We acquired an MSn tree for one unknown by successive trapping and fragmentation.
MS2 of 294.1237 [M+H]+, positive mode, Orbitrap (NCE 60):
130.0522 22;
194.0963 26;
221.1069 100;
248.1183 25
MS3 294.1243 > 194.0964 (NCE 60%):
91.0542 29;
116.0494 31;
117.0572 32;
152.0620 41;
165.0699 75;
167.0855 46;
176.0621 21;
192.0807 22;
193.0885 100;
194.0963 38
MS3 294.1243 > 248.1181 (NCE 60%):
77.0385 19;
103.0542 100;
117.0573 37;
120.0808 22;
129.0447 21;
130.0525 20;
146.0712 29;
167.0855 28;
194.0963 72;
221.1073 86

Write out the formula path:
C17H16N3O2+ -(CH2O2)-> C16H14N3+
Formula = C17H15N3O2
Smiles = c1(NC(Cc2ccccc2)C(=O)O)ncnc2ccccc12
Name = 3-phenyl-2-[(quinazolin-4-yl)amino]propanoicacid
